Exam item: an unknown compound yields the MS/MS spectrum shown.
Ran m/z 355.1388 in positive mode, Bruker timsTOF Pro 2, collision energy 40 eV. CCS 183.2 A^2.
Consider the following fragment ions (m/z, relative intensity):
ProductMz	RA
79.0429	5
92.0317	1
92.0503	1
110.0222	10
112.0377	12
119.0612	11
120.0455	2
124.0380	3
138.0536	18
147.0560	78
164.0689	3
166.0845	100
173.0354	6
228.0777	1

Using [M+H]+, the arithmetic 355.1388 - 1.0073 gives 354.1315 Da for M.
Neutral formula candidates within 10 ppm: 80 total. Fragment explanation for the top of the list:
C13H18F4N4O3 +0.1 ppm, 100%
C12H19N8O3P -0.7 ppm, 100%
C16H17F3N4O2 +3.3 ppm, 100%
C18H18N4O4 -3.6 ppm, 100%
C14H14N10O2 +4.0 ppm, 100%
Fragment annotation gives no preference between C16H17F3N4O2 and C18H18N4O4; C16H17F3N4O2 is the formula (+3.3 ppm, RDBE 9).
Peak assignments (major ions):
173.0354 C9H5N2O2+, loss of C7H13F3N2
166.0845 C7H11F3N+, loss of C9H7N3O2
138.0536 C5H7F3N+, loss of C11H11N3O2
112.0377 C3H5F3N+, loss of C13H13N3O2
110.0222 C3H3F3N+, loss of C13H15N3O2
Thus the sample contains 5-(pyridin-4-yl)-N-[1-(2,2,2-trifluoroethyl)piperidin-4-yl]-1,2-oxazole-3-carboxamide (C16H17F3N4O2), drawn as O=C(NC1CCN(CC(F)(F)F)CC1)c1cc(-c2ccncc2)on1.
